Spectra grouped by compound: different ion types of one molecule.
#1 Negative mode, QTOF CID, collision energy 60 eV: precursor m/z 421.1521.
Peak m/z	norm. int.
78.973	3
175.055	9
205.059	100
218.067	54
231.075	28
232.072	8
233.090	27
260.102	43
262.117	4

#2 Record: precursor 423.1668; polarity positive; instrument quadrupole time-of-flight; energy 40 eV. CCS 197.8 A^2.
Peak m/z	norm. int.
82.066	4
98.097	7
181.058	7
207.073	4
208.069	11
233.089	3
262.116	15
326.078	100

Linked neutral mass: 422.1594 from 421.1521 as [M-H]-; 422.1595 from 423.1668 as [M+H]+
What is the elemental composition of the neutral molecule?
C20H24F2N4O2S
Fragment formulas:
from the [M+H]+ precursor, 326.078 C14H14F2N3O2S+, 262.116 C14H14F2N3+, 207.073 C11H9F2N2+, 181.058 C9H7F2N2+, 98.097 C6H12N+
Proposed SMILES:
O=S(=O)(N1CCC(c2ncc(-c3ccc(F)c(F)c3)[nH]2)CC1)N1CC2CCC1C2
